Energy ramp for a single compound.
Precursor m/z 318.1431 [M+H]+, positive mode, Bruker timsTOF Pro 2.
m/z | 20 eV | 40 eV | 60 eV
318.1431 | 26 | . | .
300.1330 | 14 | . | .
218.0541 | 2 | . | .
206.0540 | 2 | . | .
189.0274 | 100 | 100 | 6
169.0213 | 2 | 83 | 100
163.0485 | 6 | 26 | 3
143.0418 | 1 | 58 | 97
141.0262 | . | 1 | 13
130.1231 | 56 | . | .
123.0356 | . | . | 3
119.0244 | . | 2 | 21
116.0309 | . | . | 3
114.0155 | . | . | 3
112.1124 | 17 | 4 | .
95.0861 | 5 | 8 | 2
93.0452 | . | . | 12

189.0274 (C7H4F3N2O+) rules the low-energy spectrum, and 169.0213 (C7H3F2N2O+) rules the high-energy one.
Question: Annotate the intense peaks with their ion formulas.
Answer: 300.1330 C14H17F3N3O+; 189.0274 C7H4F3N2O+; 169.0213 C7H3F2N2O+; 163.0485 C6H6F3N2+; 143.0418 C6H5F2N2+; 141.0262 C6H3F2N2+; 130.1231 C7H16NO+; 119.0244 C6H3N2O+
Question: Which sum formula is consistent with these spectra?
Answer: C14H18F3N3O2
Question: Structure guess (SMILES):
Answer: O=C(NCC1CCCCC1O)Nc1ccc(C(F)(F)F)nc1
